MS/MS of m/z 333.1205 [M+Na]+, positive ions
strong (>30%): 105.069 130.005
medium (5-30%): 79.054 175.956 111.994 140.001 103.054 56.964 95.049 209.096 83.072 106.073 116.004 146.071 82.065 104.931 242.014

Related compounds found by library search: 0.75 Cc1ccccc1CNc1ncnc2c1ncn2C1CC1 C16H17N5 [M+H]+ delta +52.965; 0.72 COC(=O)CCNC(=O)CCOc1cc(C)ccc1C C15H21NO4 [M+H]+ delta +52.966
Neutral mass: 310.1317
Formula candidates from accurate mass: C10H22N4O5S (+0.6 ppm), C13H19ClN6O (+1.3 ppm), C18H18N2O3 (-1.5 ppm), C12H19N6O2P (+1.8 ppm), C13H27ClN2S2 (+2.8 ppm); 21 CHNOPSFCl formulas within 5 ppm
What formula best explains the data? C18H18N2O3
Which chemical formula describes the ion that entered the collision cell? C18H18N2NaO3+
Interpreted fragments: 105.069 C8H9+; 103.054 C8H7+; 95.049 C6H7O+; 79.054 C6H7+
Canonical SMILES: COc1ccccc1OCC#CCNC(=O)Nc1ccccc1
Which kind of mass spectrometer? Orbitrap ID-X
Energy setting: 60% (normalized)
